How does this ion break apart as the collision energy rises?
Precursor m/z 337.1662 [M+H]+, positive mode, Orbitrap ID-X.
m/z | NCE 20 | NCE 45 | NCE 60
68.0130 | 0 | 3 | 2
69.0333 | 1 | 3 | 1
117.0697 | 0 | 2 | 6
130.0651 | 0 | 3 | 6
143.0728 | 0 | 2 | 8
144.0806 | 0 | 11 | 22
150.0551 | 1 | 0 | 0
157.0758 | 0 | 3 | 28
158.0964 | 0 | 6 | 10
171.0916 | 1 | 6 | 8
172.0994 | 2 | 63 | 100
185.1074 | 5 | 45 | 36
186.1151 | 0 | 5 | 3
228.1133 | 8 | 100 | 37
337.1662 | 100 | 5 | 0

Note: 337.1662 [C19H21N4O2+] is the top peak at low CE, replaced by 172.0994 [C11H12N2+] once the energy is high.
Which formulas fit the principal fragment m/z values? 228.1133 C13H14N3O+, 185.1074 C12H13N2+, 172.0994 C11H12N2+, 157.0758 C10H9N2+
MolecularFormula: C19H20N4O2
Compound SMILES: Cn1nccc1-c1ccc(CCNC(=O)c2cc(C3CC3)on2)cc1
